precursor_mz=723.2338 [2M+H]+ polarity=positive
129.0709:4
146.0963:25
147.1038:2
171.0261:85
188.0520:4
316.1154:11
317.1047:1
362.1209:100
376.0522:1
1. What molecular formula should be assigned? C19H17F2NO4
2. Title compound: (5S)-1-[4-(difluoromethoxy)benzoyl]-5-phenylpyrrolidine-2-carboxylic acid
3. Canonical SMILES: O=C(O)C1CCC(c2ccccc2)N1C(=O)c1ccc(OC(F)F)cc1
4. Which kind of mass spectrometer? Bruker timsTOF Pro 2
5. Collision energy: stepped 20/40/60 eV
6. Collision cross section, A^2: 250.7
